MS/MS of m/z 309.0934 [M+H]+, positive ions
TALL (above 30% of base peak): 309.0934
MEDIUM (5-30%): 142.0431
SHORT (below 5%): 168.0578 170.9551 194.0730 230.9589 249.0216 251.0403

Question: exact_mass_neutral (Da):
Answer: 308.0862
Question: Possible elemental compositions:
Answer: C14H17ClN4S (-0.4 ppm), C12H13FN6OS (+1.8 ppm), C11H18ClFN4OS (-4.1 ppm), C17H15F3S (+4.8 ppm); 30 CHNOPSFCl formulas within 5 ppm
Question: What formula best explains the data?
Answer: C14H17ClN4S
Question: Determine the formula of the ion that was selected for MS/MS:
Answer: C14H18ClN4S+
Question: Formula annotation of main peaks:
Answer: 142.0431 C5H8N3S+
Question: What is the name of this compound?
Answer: 1-(5-chloro-2-methylphenyl)-4-(3-methyl-1,2,4-thiadiazol-5-yl)piperazine
Question: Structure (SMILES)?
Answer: Cc1nsc(N2CCN(c3cc(Cl)ccc3C)CC2)n1
Question: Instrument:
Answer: Orbitrap ID-X
Question: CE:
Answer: NCE 20
